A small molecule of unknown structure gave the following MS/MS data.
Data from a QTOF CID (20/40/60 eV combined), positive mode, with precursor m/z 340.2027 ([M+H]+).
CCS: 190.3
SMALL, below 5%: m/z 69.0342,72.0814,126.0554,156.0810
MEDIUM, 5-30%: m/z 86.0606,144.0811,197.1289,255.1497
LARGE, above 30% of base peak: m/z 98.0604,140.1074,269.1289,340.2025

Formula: C20H25N3O2
Smiles: CC(C)C1NCCC1C(=O)NCC(=O)Nc1cccc2ccccc12
